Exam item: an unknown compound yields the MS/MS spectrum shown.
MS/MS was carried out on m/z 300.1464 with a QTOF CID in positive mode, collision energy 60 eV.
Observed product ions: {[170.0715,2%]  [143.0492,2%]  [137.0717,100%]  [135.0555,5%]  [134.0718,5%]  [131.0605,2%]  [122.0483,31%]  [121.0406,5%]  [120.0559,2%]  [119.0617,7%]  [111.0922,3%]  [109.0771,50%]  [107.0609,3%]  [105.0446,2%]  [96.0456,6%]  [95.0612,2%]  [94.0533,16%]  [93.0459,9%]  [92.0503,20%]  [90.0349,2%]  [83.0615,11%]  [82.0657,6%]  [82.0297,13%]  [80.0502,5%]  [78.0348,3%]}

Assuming [M+H]+, subtracting the adduct gives 300.1464 - 1.0073 = 299.1391 Da for the neutral.
Entry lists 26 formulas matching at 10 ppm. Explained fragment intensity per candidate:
C12H18FN5O3 -0.8 ppm, 99%
C13H22N3O3P -2.5 ppm, 99%
C15H17N5O2 +3.0 ppm, 100%
C14H22ClN3O2 -3.1 ppm, 98%
C12H21N5O2S -8.3 ppm, 99%
Equal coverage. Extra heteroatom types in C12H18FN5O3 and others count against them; C15H17N5O2 stands (+3.0 ppm, RDBE 10).
The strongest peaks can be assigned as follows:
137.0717 C7H9N2O+, loss of C8H9N3O
119.0617 C7H7N2+, loss of C8H11N3O2
109.0771 C6H9N2+, loss of C9H9N3O2
94.0533 C5H6N2+, loss of C10H12N3O2
93.0459 C5H5N2+, loss of C10H13N3O2
92.0503 C6H6N+, loss of C9H12N4O2
83.0615 C4H7N2+, loss of C11H11N3O2
Substructures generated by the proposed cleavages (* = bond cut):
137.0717 *C(=O)c1cn(C)nc1CC
109.0771 *c1cn(C)nc1CC
Compound: c1c(C(=O)Nc2cn(C)nc2-c2ccco2)c(CC)nn1C; Formula: C15H17N5O2
